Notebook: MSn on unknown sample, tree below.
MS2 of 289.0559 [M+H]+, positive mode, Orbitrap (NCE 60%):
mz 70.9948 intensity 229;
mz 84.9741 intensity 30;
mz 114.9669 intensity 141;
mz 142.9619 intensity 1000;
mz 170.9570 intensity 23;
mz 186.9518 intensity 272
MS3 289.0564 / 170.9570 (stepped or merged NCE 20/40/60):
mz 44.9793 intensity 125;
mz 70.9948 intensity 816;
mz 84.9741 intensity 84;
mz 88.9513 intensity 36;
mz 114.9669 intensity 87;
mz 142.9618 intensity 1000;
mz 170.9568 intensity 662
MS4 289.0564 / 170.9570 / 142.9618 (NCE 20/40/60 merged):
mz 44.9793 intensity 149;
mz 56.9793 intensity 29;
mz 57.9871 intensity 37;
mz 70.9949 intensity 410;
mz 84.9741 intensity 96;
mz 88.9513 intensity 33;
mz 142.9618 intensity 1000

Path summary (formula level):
C12H17O4S2+, minus C6H14O2 gives C6H3O2S2+, minus CO gives C5H3OS2+
Q: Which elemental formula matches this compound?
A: C12H16O4S2
Q: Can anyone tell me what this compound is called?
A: malotilate
Q: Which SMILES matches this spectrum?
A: CC(C)OC(=O)C(C(=O)OC(C)C)=C1SC=CS1
